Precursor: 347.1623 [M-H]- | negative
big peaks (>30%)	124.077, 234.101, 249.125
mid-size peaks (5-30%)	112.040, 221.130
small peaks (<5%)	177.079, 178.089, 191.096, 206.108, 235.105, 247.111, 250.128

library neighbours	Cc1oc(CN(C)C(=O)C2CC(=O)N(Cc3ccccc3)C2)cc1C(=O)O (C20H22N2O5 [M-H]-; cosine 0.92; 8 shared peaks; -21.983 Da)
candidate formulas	C19H20N6O (-0.8 ppm), C24H22F2 (+1.8 ppm), C18H24N2O5 (+3.0 ppm), C10H27Cl2FN8 (-6.9 ppm), C21H26F2S (-7.9 ppm); 50 CHNOPSFCl formulas within 10 ppm
formula	C18H24N2O5
fragments	249.125 C13H17N2O3-, 234.101 C12H14N2O3-, 221.130 C12H17N2O2-, 124.077 C7H10NO-, 112.040 C5H6NO2-
rdbe	8
smiles	Cc1oc(CN(C)C(=O)C2CC(=O)N(C3CCCC3)C2)cc1C(=O)O
instrument	Bruker timsTOF Pro 2
collision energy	40 eV
ccs	196.8
